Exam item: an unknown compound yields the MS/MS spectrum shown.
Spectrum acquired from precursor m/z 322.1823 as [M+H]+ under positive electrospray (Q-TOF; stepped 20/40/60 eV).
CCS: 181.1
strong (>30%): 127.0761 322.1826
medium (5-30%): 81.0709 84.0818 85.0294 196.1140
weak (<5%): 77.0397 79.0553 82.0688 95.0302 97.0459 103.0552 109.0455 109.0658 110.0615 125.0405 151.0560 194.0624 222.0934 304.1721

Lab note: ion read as [M+H]+, so M = 322.1823 - 1.0073 = 321.1750 Da.
Formula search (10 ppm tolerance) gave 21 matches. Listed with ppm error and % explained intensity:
C11H24FN7OS +1.0 ppm, 95%
C18H24FNO3 +3.1 ppm, 99%
C21H23NO2 +6.7 ppm, 94%
Fragment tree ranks C18H24FNO3 first (+3.1 ppm, RDBE 7).
Fragment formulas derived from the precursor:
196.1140 C11H15FNO+, loss of C7H10O2
127.0761 C7H11O2+, loss of C11H14FNO
85.0294 C4H5O2+, loss of C14H20FNO
84.0818 C5H10N+, loss of C13H15FO3; tetrahydropyridinium (piperidine type)
81.0709 C6H9+, loss of C12H16FNO3
The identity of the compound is O=C(CCC1CCCO1)N1CCC(Oc2ccc(F)cc2)CC1, formula C18H24FNO3.
